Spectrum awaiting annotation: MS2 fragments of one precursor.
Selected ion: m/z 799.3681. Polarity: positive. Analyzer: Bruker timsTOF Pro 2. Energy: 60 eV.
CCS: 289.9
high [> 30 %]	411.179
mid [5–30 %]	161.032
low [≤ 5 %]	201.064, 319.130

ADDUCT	[2M+Na]+
NEUTRAL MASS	388.1899
PRECURSOR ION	C46H48N8NaO4+
FRAGMENTS	411.179 C23H24N4NaO2+, 161.032 C6H6N2NaO2+
FORMULA	C23H24N4O2
RDBE	14
GROUPS	amide; aniline nitrogen; benzene ring; pyridine; piperidine
SMILES	O=C(NC1CCN(c2ccccc2)CC1)c1ncccc1OCc1ccncc1
NAME	N-(1-phenylpiperidin-4-yl)-3-[(pyridin-4-yl)methoxy]pyridine-2-carboxamide
